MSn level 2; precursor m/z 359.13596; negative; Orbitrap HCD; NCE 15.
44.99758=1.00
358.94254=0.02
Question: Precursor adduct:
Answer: [M+HCOO]-
Question: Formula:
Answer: C16H18N4O3
Question: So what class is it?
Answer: Phenylpropanoids and polyketides > Coumarins and derivatives
Question: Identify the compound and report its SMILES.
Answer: O=c1oc2ccccc2c2c1nnn2CCCN1CCOCC1
Question: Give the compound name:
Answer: 1-[3-(4-morpholinyl)propyl]chromeno[3,4-d][1,2,3]triazol-4(1H)-one
